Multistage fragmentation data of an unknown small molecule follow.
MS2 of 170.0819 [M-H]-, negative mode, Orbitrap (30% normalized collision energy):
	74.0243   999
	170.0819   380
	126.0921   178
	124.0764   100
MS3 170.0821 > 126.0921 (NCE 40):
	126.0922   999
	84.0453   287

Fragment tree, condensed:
C8H12NO3- -(CO2)-> C7H12NO-
Formula	C8H13NO3
Smiles	O=C(O)CNC(=O)C1CCCC1
